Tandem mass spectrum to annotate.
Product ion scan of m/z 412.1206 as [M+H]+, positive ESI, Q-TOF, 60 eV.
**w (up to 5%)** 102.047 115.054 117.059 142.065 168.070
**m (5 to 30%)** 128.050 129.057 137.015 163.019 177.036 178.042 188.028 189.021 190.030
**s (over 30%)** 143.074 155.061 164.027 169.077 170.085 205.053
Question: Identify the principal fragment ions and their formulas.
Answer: 205.053 C11H10ClN2+; 169.077 C11H9N2+; 155.061 C10H7N2+
Question: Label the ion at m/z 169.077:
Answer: C11H9N2+
Question: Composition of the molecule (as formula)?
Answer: C17H22ClN5O3S
Question: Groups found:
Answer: sulfonamide, urea, benzene ring, piperidine, pyrazole, aryl chloride
Question: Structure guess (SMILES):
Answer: Cn1ccc(C(NC(=O)N2CCC(S(N)(=O)=O)CC2)c2ccc(Cl)cc2)n1
